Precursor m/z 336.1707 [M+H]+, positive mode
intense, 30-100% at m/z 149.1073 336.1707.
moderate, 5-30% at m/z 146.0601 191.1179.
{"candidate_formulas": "C20H21N3O2 (+0.1 ppm), C10H19F2N9O2 (+1.3 ppm), C15H24F3N3S (-2.6 ppm), C18H26NO3P (-4.8 ppm); 19 CHNOPSFCl formulas within 5 ppm", "formula": "C20H21N3O2", "smiles": "O=C1CC(CC(=O)N(Cc2ccccn2)C2CC2)c2ccccc2N1", "instrument": "Orbitrap ID-X", "collision_energy": "20% (normalized)"}
